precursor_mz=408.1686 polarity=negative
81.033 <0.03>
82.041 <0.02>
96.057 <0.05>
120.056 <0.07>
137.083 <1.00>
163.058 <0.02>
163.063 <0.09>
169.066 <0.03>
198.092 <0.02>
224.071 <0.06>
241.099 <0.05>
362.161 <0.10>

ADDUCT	[M+HCOO]-
NEUTRAL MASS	363.1695
CANDIDATE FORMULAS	C9H24ClF2N9O2 (-1.5 ppm), C20H21N5O2 (+2.4 ppm), C12H22F5N5O2 (+2.8 ppm); 56 CHNOPSFCl formulas within 10 ppm
FORMULA	C20H21N5O2
FRAGMENTS	362.161 C20H20N5O2-, 241.099 C14H13N2O2-, 224.071 C14H10NO2-, 163.063 C7H7N4O-, 137.083 C6H9N4-, 120.056 C6H6N3-, 96.057 C4H6N3-
NEUTRAL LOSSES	CH2O2 (formic acid from the adduct) to 362.161
GROUPS	urea; benzene ring
SMILES	O=C(NCc1ccc(Oc2ccccc2)cc1)NC1CCc2ncnn2C1
INSTRUMENT	Bruker timsTOF Pro 2
COLLISION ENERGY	40 eV
CCS	207.7
